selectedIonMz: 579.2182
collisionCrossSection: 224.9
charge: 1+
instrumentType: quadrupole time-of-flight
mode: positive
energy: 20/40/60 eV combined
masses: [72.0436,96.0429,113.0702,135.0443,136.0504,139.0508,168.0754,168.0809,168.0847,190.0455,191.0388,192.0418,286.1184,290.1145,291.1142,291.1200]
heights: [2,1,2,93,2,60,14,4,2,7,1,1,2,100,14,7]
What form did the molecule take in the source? [2M+H]+
What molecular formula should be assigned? C14H15N3O4
Enter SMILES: Cc1cc(CNC(=O)NCc2ccc3c(c2)OCO3)on1
